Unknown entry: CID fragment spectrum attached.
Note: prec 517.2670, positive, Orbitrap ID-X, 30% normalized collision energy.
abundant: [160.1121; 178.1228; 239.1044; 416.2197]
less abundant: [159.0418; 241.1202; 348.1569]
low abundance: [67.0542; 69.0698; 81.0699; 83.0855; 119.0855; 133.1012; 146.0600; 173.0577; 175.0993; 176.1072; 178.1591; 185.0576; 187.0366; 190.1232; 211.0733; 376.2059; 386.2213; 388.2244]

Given [M+H]+, one obtains M = 517.2670 - 1.0073 = 516.2597 Da.
formula_candidates=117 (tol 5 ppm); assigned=C29H35F3N2O3; error=-0.5 ppm; rdbe=12
Taking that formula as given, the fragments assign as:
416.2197 C25H29F3NO+, loss of C4H7NO2
241.1202 C14H16F3+, loss of C15H20N2O3
239.1044 C14H14F3+, loss of C15H22N2O3
178.1228 C11H16NO+, loss of C18H20F3NO2
160.1121 C11H14N+, loss of C18H22F3NO3
Q: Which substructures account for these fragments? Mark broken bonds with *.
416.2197 *Cc1ccc(C(C)=NOCc2ccc(C3CCCCC3)c(C(F)(F)F)c2)cc1CC
241.1202 *Cc1ccc(C2CCCCC2)c(C(F)(F)F)c1
239.1044 *Cc1ccc(C2CCCCC2)c(C(F)(F)F)c1
160.1121 *Cc1ccc(C(C)=N*)cc1CC
What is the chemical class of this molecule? Benzene and substituted derivatives / Trifluoromethylbenzenes
What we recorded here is Siponimod, with formula C29H35F3N2O3 and SMILES CCc1cc(C(C)=NOCc2ccc(C3CCCCC3)c(C(F)(F)F)c2)ccc1CN1CC(C(=O)O)C1.
